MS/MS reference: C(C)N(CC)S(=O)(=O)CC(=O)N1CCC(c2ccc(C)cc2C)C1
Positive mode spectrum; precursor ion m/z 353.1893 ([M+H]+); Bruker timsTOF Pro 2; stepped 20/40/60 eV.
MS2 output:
# S [> 30 %]
280.101 [C14H18NO3S+], 159.117 [C12H15+], 119.086 [C9H11+], 133.065, 74.097 [C4H12N+]
# M [5–30 %]
188.144 [C13H18N+], 353.190 [C18H29N2O3S+], 144.093 [C11H12+], 105.070 [C8H9+], 129.070 [C10H9+], 131.086 [C10H11+], 216.139 [C14H18NO+], 202.123 [C13H16NO+], 174.128 [C12H16N+], 117.070 [C9H9+], 157.101 [C12H13+], 91.055 [C7H7+], 142.078 [C11H10+]
# W [≤ 5 %]
143.085 [C11H11+], 70.066 [C4H8N+]
Collision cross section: 189.2
